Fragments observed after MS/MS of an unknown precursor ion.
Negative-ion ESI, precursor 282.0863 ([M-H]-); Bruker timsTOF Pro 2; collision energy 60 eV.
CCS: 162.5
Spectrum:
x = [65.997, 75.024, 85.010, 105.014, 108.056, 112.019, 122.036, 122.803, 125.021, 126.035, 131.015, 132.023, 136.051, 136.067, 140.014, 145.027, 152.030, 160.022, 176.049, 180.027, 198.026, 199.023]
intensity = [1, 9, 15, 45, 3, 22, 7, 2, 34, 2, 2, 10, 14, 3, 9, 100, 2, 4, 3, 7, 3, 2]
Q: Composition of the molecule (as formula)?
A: C13H12F3N3O
Q: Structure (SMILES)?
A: Cc1n[nH]c(C)c1NC(=O)c1cccc(C(F)(F)F)c1
Q: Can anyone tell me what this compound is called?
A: N-(3,5-dimethyl-1H-pyrazol-4-yl)-3-(trifluoromethyl)benzamide
